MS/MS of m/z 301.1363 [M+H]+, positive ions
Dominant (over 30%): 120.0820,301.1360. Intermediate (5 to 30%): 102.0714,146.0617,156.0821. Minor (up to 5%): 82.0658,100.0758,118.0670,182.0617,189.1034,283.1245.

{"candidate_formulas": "C14H18F2N2O3 (+1.6 ppm), C17H20N2OS (-2.0 ppm), C10H25N2O4PS (+5.9 ppm); 36 CHNOPSFCl formulas within 10 ppm", "formula": "C14H18F2N2O3", "fragments": "189.1034 C8H14FN2O2+; 156.0821 C8H11FNO+; 146.0617 C6H9FNO2+; 120.0820 C5H11FNO+; 102.0714 C5H9FN+", "rdbe": "6", "groups": "alcohol, urea, benzene ring, pyrrolidine, aryl fluoride", "smiles": "O=C(NCCOc1ccccc1F)N1CC(F)CC1CO", "instrument": "Bruker timsTOF Pro 2", "collision_energy": "20 eV", "ccs": "166.2"}
